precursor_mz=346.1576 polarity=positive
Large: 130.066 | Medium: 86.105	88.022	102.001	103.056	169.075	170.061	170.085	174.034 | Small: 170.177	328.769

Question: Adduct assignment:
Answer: [M+H]+
Question: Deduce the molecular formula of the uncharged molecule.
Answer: C18H23N3O2S
Question: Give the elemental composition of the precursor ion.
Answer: C18H24N3O2S+
Question: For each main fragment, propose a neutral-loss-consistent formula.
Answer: 170.085 C11H10N2+; 170.061 C11H8NO+; 130.066 C9H8N+; 102.001 C3H4NOS+; 88.022 C3H6NS+
Question: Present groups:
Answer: amide, thioether, benzene ring, indole
Question: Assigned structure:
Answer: CCC(C)NC(=O)C1CSCN1C(=O)Cc1c[nH]c2ccccc12
Question: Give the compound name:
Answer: N-(butan-2-yl)-3-[2-(1H-indol-3-yl)acetyl]-1,3-thiazolidine-4-carboxamide
Question: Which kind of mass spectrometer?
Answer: Bruker timsTOF Pro 2
Question: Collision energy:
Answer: 40 eV
Question: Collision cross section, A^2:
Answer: 181.1
